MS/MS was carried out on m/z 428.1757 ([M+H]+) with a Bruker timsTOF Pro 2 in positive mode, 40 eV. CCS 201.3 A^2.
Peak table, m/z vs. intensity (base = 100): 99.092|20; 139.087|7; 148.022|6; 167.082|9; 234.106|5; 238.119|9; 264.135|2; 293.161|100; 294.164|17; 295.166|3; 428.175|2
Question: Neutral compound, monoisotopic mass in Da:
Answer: 427.1678
Question: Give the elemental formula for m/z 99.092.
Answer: C5H11N2+
Question: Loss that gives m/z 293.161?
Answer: C7H5NS
Question: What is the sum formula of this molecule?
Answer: C21H25N5O3S
Question: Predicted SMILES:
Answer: O=C(CN1C(=O)NC2(CCCC2)C1=O)N1CCN(Cc2nc3ccccc3s2)CC1
